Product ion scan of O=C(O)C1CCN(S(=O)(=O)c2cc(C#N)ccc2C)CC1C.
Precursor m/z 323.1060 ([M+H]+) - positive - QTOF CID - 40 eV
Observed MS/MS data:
major [>30%]	116.050
moderate [5-30%]	70.065, 82.065, 89.039, 96.082, 98.096
minor [<5%]	69.070, 142.086, 144.055
Ion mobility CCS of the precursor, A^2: 171.0
